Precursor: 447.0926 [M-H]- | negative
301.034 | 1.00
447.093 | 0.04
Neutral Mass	448.1006
Formula	C21H20O11
Precursor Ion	C21H19O11-
Np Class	Shikimates and Phenylpropanoids; Flavonoids; Flavonols
Smiles	Oc1c(-c2ccc(O)cc2)oc2c(O)c(OC3OC(C)C(O)C(O)C3O)cc(O)c2c1=O
Name	Rhodionin
Instrument	Orbitrap ID-X
Collision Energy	20% (normalized)
